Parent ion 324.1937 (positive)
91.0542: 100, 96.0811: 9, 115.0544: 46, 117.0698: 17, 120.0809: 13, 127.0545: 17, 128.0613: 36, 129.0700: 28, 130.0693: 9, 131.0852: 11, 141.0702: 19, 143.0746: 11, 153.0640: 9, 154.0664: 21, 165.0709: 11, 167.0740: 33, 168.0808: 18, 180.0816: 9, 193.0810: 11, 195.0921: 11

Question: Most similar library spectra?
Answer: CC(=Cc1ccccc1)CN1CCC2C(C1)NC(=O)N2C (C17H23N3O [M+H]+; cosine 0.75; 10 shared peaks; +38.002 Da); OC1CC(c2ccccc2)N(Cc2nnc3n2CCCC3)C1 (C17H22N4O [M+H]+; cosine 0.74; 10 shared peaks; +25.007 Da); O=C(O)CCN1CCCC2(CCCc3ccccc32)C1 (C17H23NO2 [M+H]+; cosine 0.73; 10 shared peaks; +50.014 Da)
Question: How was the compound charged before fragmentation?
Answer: [M+H]+
Question: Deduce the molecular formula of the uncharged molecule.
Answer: C17H21N7
Question: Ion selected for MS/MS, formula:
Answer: C17H22N7+
Question: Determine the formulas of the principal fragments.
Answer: 168.0808 C12H10N+, 141.0702 C11H9+, 129.0700 C10H9+, 128.0613 C10H8+, 127.0545 C10H7+, 117.0698 C9H9+, 115.0544 C9H7+, 91.0542 C7H7+
Question: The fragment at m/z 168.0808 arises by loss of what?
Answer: C5H12N6
Question: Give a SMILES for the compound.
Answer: CN1CCCC(CNc2ccc3nnnn3n2)C1c1ccccc1
Question: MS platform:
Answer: Bruker timsTOF Pro 2
Question: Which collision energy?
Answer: 60 eV
Question: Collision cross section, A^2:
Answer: 178.9
